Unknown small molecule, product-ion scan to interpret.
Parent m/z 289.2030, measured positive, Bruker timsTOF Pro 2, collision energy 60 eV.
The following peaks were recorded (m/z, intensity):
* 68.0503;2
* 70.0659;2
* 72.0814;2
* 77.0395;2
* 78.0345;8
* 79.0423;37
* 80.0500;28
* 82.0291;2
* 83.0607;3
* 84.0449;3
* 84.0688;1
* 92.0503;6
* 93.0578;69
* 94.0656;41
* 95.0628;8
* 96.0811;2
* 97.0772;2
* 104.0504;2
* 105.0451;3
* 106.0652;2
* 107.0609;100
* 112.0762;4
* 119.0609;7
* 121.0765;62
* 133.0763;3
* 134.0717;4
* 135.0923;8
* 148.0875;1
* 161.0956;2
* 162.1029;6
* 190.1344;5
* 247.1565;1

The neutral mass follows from [M+H]+ as 289.2030 - 1.0073 = 288.1957 Da.
Only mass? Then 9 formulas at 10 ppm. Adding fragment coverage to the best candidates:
C16H24N4O +2.5 ppm, 96%
C14H29N2O2P -3.3 ppm, 51%
C9H21FN10 +7.8 ppm, 88%
Top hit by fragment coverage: C16H24N4O [+2.5 ppm, RDBE 7]
So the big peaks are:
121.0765 C7H9N2+, loss of C9H16N2O
107.0609 C6H7N2+, loss of C10H18N2O
94.0656 C6H8N+, loss of C10H17N3O
93.0578 C6H7N+, loss of C10H18N3O
79.0423 C5H5N+, loss of C11H20N3O
This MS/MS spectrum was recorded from CC(C)N1CCC(N2CCN(c3ccncc3)CC2)C1=O, which has the formula C16H24N4O.
